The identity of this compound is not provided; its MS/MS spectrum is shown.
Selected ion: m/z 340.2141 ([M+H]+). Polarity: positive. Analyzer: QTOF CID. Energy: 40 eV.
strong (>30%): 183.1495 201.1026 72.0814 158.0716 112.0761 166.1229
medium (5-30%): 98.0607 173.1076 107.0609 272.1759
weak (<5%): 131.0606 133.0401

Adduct [M+H]+ -> M = 340.2141 - 1.0073 = 339.2068 Da
Within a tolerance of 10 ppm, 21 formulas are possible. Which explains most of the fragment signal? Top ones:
C16H26FN5O2 -0.7 ppm, 67%
C17H30N3O2P -2.2 ppm, 67%
C19H25N5O +2.7 ppm, 100%
C11H29N7O3S +4.6 ppm, 68%
Record: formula C19H25N5O; mass accuracy +2.7 ppm; RDBE 10; chosen by fragment support.
Given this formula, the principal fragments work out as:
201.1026 C12H13N2O+, loss of C7H13N3
183.1495 C10H19N2O+, loss of C9H7N3
158.0716 C9H8N3+, loss of C10H18N2O
112.0761 C6H10NO+, loss of C13H16N4
72.0814 C4H10N+, loss of C15H16N4O
Fragment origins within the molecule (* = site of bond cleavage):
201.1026 *C(=O)C1CCC(NC(*)c2cccnc2)C1
183.1495 *NC1CCC(C(=O)N2CCCC2)C1
158.0716 *C(c1cccnc1)c1ncc[nH]1
72.0814 *N1CCCC1
Assigned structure O=C(C1CCC(NC(c2cccnc2)c2ncc[nH]2)C1)N1CCCC1; molecular formula C19H25N5O.
